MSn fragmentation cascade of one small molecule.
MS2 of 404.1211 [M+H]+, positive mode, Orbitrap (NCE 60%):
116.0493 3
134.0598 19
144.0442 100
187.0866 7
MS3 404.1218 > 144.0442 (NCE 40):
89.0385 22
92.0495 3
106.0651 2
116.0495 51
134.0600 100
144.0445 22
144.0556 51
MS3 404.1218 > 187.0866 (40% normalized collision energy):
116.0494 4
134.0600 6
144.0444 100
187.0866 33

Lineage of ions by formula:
C20H17F3N3O3+ -(C11H11F3N2O2)-> C9H6NO+
C20H17F3N3O3+ -(C9H6F3NO2)-> C11H11N2O+
Question: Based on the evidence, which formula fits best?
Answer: C20H16F3N3O3
Question: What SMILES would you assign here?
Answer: O=C1NCCN(C(=O)c2ccc3cc[nH]c3c2)C1c1ccc(OC(F)(F)F)cc1
